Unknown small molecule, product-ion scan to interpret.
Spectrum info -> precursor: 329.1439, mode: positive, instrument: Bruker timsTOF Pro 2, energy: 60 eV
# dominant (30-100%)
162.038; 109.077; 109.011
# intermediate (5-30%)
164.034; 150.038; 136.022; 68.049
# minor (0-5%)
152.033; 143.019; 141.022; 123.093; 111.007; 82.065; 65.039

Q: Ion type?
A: [M+H]+
Q: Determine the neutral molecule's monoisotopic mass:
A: 328.1358
Q: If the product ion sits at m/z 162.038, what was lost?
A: C8H13N3O
Q: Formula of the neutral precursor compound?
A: C17H20N4OS
Q: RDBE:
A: 10
Q: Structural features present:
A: amide; benzene ring; pyrazole; thiazole
Q: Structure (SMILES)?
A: Cc1nn(C)cc1CCC(=O)NCCc1nc2ccccc2s1
